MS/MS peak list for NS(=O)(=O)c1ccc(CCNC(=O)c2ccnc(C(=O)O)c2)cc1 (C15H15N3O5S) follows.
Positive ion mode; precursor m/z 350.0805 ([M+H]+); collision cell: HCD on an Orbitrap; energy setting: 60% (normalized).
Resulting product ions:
strong (>30%): 103.0540 [C8H7+] 107.0489 121.0646
medium (5-30%): 78.0335 [C5H4N+] 95.0489 118.0650 [C8H8N+] 131.0603 [C8H7N2+] 184.0759
